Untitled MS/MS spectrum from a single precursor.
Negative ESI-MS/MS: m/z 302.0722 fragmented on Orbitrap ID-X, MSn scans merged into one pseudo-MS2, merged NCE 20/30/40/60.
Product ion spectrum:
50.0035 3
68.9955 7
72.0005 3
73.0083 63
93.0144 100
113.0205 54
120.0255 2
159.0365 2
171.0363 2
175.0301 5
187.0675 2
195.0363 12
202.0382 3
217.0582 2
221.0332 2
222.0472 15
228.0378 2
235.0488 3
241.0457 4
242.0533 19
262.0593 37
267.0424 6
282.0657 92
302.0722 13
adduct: [M-H]-
formula: C13H10F5N3
smiles: c1(F)cccc(F)c1CNc1cc(C(F)(F)F)nc(C)n1
